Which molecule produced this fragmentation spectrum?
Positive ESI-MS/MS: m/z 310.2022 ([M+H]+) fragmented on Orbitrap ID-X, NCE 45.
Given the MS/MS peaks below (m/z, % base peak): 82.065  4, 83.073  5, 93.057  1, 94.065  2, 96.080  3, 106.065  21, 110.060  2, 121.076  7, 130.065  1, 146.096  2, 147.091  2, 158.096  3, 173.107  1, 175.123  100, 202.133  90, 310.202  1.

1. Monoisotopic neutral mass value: 309.1953
2. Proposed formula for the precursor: C18H24N5+
3. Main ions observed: 202.133 C12H16N3+; 175.123 C11H15N2+; 121.076 C7H9N2+; 106.065 C7H8N+; 83.073 C5H9N+
4. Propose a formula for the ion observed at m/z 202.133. C12H16N3+
5. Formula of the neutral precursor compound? C18H23N5
6. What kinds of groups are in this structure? tertiary amine; pyridine; piperidine; pyrimidine
7. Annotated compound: N-{5H,6H,7H-CYCLOPENTA[D]PYRIMIDIN-4-YL}-1-[(PYRIDIN-2-YL)METHYL]PIPERIDIN-3-AMINE
8. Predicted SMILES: c1ccc(CN2CCCC(Nc3ncnc4c3CCC4)C2)nc1
